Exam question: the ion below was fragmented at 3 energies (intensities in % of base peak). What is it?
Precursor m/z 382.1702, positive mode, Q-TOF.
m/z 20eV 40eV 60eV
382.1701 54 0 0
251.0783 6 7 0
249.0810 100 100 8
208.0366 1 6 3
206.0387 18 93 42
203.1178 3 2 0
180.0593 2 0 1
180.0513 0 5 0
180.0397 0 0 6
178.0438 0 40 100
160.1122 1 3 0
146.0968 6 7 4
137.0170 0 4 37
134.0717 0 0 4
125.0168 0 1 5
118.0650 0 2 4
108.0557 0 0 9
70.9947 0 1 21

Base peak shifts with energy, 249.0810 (C11H13N4OS+) first, then 178.0438 (C8H8N3S+) at the top of the ramp.
Question: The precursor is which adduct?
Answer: [M+H]+
Question: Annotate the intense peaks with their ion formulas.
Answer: 249.0810 C11H13N4OS+, 206.0387 C9H8N3OS+, 178.0438 C8H8N3S+, 137.0170 C6H5N2S+
Question: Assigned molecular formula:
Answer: C20H23N5OS
Question: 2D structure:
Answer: Cc1nc(-c2cnn(C)c2)sc1C(=O)NCCN1c2ccccc2CC1C
